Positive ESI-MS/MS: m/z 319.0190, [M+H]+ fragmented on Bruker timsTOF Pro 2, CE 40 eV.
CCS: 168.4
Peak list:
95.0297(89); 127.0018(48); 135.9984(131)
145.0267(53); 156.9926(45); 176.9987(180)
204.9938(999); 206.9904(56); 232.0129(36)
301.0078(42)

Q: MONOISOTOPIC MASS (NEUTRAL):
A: 318.0108
Q: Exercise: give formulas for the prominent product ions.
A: 301.0078 C12H8F3N2S2+; 232.0129 C11H8N2S2+; 204.9938 C8H4F3OS+; 176.9987 C7H4F3S+
Q: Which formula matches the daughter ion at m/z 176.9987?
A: C7H4F3S+
Q: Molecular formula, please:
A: C12H9F3N2OS2
Q: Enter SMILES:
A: Cc1cnc(NC(=O)c2ccc(SC(F)(F)F)cc2)s1
